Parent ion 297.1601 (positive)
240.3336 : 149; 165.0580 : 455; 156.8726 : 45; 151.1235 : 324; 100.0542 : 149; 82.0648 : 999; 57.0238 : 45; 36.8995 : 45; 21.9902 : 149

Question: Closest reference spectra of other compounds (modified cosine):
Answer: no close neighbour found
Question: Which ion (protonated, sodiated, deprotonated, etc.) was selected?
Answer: [M+H-H2O]+
Question: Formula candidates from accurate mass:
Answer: C18H22N2O3 (+1.1 ppm), C13H22F4N2O2 (+5.2 ppm), C10H27ClN6OS (-6.9 ppm), C11H27FN4OS2 (+7.5 ppm); 36 CHNOPSFCl formulas within 10 ppm
Question: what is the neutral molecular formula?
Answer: C18H22N2O3
Question: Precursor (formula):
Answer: C18H21N2O2+
Question: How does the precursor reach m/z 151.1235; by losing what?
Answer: C9H6O2
Question: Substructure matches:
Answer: amide, methoxy, benzene ring, piperidine
Question: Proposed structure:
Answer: COc1ccc(OC)c(C(=O)N2CCC(n3cccc3)CC2)c1
Question: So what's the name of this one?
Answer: 1-(2,5-dimethoxybenzoyl)-4-(1H-pyrrol-1-yl)piperidine
Question: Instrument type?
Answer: Bruker timsTOF Pro 2
Question: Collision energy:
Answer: 20 eV
Question: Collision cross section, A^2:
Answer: 166.2
